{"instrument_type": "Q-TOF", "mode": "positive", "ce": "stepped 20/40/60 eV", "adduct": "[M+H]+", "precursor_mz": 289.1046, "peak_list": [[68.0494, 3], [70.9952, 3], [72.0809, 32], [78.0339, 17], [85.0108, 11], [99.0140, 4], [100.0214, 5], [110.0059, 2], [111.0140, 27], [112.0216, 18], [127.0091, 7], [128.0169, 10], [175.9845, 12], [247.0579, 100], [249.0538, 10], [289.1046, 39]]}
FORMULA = C12H20N2O2S2
SMILES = CCN(CC)S(=O)(=O)c1ccc(SC(C)C)nc1
